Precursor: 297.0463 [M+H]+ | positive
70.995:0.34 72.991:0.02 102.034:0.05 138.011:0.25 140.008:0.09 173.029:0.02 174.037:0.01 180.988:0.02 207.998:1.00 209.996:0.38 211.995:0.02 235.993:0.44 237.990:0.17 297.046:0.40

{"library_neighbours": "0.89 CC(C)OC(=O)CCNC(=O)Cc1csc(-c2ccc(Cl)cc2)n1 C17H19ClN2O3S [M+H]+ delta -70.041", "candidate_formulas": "C13H13ClN2O2S (+1.3 ppm), C8H8ClF3N6O (-3.4 ppm), C9H11F6O2P (-3.6 ppm), C8H13FN4O3S2 (-7.7 ppm); 72 CHNOPSFCl formulas within 10 ppm", "formula": "C13H13ClN2O2S", "fragments": "235.993 C11H7ClNOS+, 207.998 C10H7ClNS+", "groups": "amide; benzene ring; thiazole; aryl chloride", "smiles": "CON(C)C(=O)Cc1csc(-c2ccccc2Cl)n1", "instrument": "Bruker timsTOF Pro 2", "collision_energy": "20/40/60 eV combined", "ccs": "161.9"}
